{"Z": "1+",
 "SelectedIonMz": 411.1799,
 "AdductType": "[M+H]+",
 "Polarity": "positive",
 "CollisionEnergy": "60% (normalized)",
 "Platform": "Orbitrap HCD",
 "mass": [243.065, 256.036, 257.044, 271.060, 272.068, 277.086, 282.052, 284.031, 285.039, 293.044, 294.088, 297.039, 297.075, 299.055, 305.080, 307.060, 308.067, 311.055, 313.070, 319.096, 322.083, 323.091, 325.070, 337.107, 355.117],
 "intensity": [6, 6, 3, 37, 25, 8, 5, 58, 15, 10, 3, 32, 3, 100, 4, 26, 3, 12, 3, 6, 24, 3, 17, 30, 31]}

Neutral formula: C24H26O6. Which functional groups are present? phenol, methoxy, benzene ring, prenyl. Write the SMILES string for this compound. COc1c(O)cc2oc3cc(O)c4c(c3c(=O)c2c1CC=C(C)C)OC(C)(C)CC4. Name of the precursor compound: 1-Isomangostin. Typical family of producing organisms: Clusiaceae.
